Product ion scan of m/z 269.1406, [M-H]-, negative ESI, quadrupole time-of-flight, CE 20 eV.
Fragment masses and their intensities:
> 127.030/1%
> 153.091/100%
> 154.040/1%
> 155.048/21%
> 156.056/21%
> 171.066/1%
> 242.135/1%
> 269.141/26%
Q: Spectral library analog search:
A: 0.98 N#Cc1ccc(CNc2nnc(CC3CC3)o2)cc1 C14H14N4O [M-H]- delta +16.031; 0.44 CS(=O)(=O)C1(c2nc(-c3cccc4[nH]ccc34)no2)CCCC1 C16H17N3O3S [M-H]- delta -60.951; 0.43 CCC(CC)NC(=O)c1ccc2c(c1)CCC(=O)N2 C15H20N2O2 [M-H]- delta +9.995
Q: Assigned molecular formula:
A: C15H18N4O
Q: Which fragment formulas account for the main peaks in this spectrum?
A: 156.056 C9H6N3-, 153.091 C7H11N3O-
Q: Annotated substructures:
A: nitrile; benzene ring
Q: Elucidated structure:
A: o1c(CCC(C)C)nnc1NCc1ccc(C#N)cc1
Q: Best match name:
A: 4-({[5-(3-methylbutyl)-1,3,4-oxadiazol-2-yl]amino}methyl)benzonitrile
